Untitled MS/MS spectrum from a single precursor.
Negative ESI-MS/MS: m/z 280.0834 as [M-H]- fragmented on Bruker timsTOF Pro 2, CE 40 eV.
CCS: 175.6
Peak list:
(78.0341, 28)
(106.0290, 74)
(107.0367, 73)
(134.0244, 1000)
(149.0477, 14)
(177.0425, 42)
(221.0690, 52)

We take [M-H]-, so the intact neutral weighs 280.0834 + 1.0073 = 281.0907 Da.
Mass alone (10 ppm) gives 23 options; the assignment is C13H15NO6, error +2.6 ppm, RDBE 7.
Fragment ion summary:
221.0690 C11H11NO4-, loss of C2H3O2
134.0244 C7H4NO2-, loss of C6H10O4
106.0290 C6H4NO-, loss of C7H10O5
Structural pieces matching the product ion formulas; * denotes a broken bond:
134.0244 *Nc1ccc(*)cc1C(=O)O
Identity: 2-(1,4-dioxane-2-amido)-5-methoxybenzoic acid, C13H15NO6, structure c1cc(NC(=O)C2COCCO2)c(C(=O)O)cc1OC.
